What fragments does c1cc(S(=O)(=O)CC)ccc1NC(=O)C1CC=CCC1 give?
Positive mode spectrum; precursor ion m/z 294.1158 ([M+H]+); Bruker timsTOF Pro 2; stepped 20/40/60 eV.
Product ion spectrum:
77.039 : 8 "C6H5+"
79.054 : 17 "C6H7+"
81.034 : 8 "C5H5O+"
81.070 : 34 "C6H9+"
83.086 : 11 "C6H11+"
93.058 : 12 "C6H7N+"
108.045 : 52 "C6H6NO+"
141.001 : 13 "C6H5O2S+"
146.060 : 14 "C9H8NO+"
201.115 : 10 "C13H15NO+"
212.038 : 69 "C9H10NO3S+"
294.116 : 100 "C15H20NO3S+"
